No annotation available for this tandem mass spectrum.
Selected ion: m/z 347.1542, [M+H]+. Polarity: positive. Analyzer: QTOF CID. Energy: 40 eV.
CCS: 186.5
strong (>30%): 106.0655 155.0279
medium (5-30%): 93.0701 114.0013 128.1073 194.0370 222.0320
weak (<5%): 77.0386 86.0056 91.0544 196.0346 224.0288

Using [M+H]+, the arithmetic 347.1542 - 1.0073 gives 346.1469 Da for M.
formula_candidates=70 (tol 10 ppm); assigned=C17H22N4O2S; error=+1.7 ppm; rdbe=9
Fragment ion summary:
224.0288 C12H6N3S+, loss of C5H17NO2
155.0279 C6H7N2OS+, loss of C11H16N2O
106.0655 C7H8N+, loss of C10H15N3O2S
93.0701 C7H9+, loss of C10H14N4O2S
91.0544 C7H7+, loss of C10H16N4O2S; benzyl/tropylium
77.0386 C6H5+, loss of C11H18N4O2S; phenyl
Structure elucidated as CCCC(=O)Nc1ccc(CNC(=O)c2c(C)nsc2NC)cc1; its formula is C17H22N4O2S.
